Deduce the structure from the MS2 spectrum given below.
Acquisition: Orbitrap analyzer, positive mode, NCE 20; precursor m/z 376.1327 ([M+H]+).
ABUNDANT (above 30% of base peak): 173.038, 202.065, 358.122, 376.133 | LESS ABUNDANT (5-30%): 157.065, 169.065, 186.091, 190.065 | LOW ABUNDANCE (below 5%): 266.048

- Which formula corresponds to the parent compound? C18H21N3O4S
- Inferred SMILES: Cc1nn(C)c(C)c1S(=O)(=O)N1CCC2(CC1)OC(=O)c1ccccc12
